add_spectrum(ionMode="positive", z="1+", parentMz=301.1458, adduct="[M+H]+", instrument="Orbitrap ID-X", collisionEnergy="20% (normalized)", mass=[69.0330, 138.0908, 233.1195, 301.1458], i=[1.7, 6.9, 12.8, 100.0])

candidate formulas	C16H17FN4O (-0.4 ppm), C10H25ClN4O2S (-0.5 ppm), C16H25FS2 (+1.2 ppm), C8H21FN6O3S (+1.8 ppm), C15H21FO5 (+4.1 ppm); 17 CHNOPSFCl formulas within 5 ppm
formula	C16H17FN4O
precursor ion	C16H18FN4O+
fragments	233.1195 C12H14FN4+, 138.0908 C8H12NO+
groups	amide, benzene ring, piperazine, pyrimidine, aryl fluoride
smiles	O=C(C1CC1)N1CCN(c2ncnc3ccc(F)cc23)CC1
name	4-(4-cyclopropanecarbonylpiperazin-1-yl)-6-fluoroquinazoline
